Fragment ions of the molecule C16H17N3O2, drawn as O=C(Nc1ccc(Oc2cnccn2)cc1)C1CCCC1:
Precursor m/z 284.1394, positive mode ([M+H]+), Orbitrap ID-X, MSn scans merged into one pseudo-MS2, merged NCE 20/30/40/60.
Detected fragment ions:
65.0385:33[C5H5+] 69.0696:71[C5H9+] 92.0493:38[C6H6N+] 93.0572:43[C6H7N+] 124.0868:17 160.0868:8[C9H10N3+] 188.0818:100[C10H10N3O+] 284.1396:88[C16H18N3O2+]
